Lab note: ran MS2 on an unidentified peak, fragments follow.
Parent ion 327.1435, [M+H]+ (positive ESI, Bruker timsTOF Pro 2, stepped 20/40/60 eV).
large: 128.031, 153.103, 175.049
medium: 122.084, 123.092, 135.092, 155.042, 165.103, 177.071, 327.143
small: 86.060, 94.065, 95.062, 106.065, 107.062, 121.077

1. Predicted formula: C15H17F3N4O
2. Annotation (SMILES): C(F)(F)(F)c1cccnc1NCC1CCOC1c1ccnn1C
3. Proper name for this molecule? N-{[(2R,3S)-2-(1-methyl-1H-pyrazol-5-yl)oxolan-3-yl]methyl}-3-(trifluoromethyl)pyridin-2-amine
